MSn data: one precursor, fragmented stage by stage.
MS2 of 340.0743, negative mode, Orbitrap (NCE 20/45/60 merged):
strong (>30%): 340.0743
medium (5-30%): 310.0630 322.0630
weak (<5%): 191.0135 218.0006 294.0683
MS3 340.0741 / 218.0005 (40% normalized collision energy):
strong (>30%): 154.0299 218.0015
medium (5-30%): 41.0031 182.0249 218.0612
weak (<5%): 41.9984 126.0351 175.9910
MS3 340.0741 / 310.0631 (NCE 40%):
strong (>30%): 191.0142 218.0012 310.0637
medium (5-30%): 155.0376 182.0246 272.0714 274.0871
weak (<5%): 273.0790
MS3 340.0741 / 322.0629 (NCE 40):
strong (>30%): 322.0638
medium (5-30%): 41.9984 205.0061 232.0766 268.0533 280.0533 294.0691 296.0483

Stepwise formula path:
C19H15ClNO3-, minus C8H10O gives C11H5ClNO2-
C19H15ClNO3-, minus CH2O gives C18H13ClNO2-
C19H15ClNO3-, minus H2O gives C19H13ClNO2-
{"adduct": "[M-H]-", "formula": "C19H16ClNO3", "smiles": "c1(-c2ccc(CO)o2)ccc(NC(=O)c2cccc(C)c2)cc1Cl"}
